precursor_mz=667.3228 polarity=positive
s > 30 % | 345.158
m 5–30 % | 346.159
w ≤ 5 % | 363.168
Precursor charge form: [2M+Na]+
Anyone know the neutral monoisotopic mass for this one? 322.1681
Q: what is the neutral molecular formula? C20H22N2O2
MS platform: Bruker timsTOF Pro 2
Collision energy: 40 eV
CCS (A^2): 270.1
